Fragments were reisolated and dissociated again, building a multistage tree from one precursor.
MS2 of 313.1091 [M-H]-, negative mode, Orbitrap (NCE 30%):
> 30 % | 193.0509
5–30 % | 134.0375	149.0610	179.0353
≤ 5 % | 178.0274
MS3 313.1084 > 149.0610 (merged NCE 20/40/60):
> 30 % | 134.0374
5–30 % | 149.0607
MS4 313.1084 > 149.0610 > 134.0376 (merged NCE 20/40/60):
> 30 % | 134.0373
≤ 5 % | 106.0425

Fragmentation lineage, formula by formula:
C18H17O5- -(C9H8O3)-> C9H9O2- -(CH3)-> C8H6O2-
1. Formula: C18H18O5
2. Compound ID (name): p-Hydroxyphenethyl trans-ferulate
3. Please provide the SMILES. COc1cc(C=CC(=O)OCCc2ccc(O)cc2)ccc1O
